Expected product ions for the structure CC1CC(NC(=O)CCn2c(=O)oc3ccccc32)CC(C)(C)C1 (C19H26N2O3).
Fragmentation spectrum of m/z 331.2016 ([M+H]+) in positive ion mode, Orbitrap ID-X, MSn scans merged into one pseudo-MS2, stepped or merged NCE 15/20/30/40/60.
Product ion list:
41.0384 (32), 51.0229 (97), 53.0385 (21), 55.0178 (562), 55.0540 (66), 57.0697 (42), 69.0695 (348), 72.0440 (22), 77.0385 (163), 83.0852 (75), 95.0490 (160), 104.0493 (38), 105.0446 (41), 125.1324 (26), 136.0392 (88), 148.0391 (717), 189.0659 (29), 190.0498 (866), 207.0764 (334), 331.2014 (999)
